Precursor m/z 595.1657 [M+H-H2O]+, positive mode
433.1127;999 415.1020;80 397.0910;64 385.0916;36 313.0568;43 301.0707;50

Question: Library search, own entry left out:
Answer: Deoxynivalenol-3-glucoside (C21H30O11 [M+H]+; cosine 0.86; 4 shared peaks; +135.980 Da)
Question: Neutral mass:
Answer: 612.1690
Question: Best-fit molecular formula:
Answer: C27H32O16
Question: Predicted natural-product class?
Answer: Shikimates and Phenylpropanoids > Flavonoids > Chalcones
Question: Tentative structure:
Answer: O=C1C(=C(O)C=Cc2ccc(O)cc2)C(O)=C(C2OC(CO)C(O)C(O)C2O)C(=O)C1(O)C1OC(CO)C(O)C(O)C1O
Question: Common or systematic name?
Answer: Hydroxysafflor Yellow A
Question: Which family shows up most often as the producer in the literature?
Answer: Asteraceae
Question: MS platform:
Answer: Orbitrap ID-X
Question: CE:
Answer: 15% (normalized)
